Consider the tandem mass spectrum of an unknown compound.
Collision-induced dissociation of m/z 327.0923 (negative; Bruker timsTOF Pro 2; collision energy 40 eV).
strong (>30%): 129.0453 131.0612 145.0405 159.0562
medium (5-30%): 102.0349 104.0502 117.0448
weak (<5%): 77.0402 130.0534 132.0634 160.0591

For [M-H]- the neutral molecule weighs 327.0923 + 1.0073 = 328.0996.
69 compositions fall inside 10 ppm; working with C16H16N4O2S (+0.5 ppm; RDBE 11).
Product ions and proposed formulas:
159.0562 C9H7N2O-, loss of C7H8N2OS
145.0405 C8H5N2O-, loss of C8H10N2OS
131.0612 C8H7N2-, loss of C8H8N2O2S
130.0534 C8H6N2-, loss of C8H9N2O2S
117.0448 C7H5N2-, loss of C9H10N2O2S
These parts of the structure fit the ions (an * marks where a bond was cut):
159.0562 *Cn1c(=O)cnc2ccccc21
145.0405 *n1c(=O)cnc2ccccc21
What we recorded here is N-[(4,5-dimethyl-1,3-thiazol-2-yl)methyl]-2-(2-oxo-1,2-dihydroquinoxalin-1-yl)acetamide, with formula C16H16N4O2S and SMILES Cc1nc(CNC(=O)Cn2c(=O)cnc3ccccc32)sc1C.
